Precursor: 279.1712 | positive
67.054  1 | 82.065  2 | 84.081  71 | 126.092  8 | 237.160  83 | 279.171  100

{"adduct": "[M+H]+", "formula": "C15H22N2O3", "fragments": "237.160 C13H21N2O2+; 126.092 C7H12NO+; 84.081 C5H10N+", "rdbe": "6", "groups": "amide, imide, piperidine", "smiles": "CC(=O)N1CCCC(N2C(=O)CC3(CCCC3)C2=O)C1", "instrument": "Bruker timsTOF Pro 2", "collision_energy": "20/40/60 eV combined", "ccs": "163.2"}
